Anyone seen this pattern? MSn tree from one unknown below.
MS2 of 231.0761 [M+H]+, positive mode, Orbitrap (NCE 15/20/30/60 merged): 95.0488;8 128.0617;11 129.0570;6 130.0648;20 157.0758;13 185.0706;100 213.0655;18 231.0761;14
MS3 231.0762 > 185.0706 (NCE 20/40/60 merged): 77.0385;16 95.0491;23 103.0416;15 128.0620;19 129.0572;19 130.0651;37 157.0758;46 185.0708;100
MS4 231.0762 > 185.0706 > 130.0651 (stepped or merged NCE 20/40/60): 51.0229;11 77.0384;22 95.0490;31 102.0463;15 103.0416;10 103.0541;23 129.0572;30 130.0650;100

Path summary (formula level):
C12H11N2O3+ -(CH2O2)-> C11H9N2O+ -(C2HNO)-> C9H8N+
FORMULA: C12H10N2O3
SMILES: c1cc(=O)n(CC(=O)O)nc1-c1ccccc1
